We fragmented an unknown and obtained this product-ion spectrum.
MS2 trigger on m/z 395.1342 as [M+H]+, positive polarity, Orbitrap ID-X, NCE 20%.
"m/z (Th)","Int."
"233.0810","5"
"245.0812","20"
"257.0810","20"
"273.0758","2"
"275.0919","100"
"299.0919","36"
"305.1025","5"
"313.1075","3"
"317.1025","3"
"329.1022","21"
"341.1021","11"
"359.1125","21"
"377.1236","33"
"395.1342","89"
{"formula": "C19H22O9", "smiles": "CC(=O)Cc1cc(=O)c2c(C)cc(O)c(C3OC(CO)C(O)C(O)C3O)c2o1", "name": "Aloeresin B"}
